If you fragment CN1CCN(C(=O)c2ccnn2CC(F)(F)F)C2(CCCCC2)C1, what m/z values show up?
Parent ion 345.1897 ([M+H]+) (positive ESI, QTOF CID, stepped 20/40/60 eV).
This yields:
strong (>30%): 177.028 220.070 345.190
medium (5-30%): 95.086 126.129 127.031 157.021 251.112
weak (<5%): 234.086
Ion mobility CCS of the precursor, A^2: 172.7
